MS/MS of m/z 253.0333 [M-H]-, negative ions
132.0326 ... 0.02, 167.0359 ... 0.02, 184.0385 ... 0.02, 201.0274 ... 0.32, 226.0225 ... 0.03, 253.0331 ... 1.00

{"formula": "C10H5F3N4O", "rdbe": "9", "class": "Phenylhydrazines", "smiles": "N#CC(C#N)=NNc1ccc(OC(F)(F)F)cc1", "name": "FCCP", "instrument": "Orbitrap ID-X", "collision_energy": "NCE 20%"}
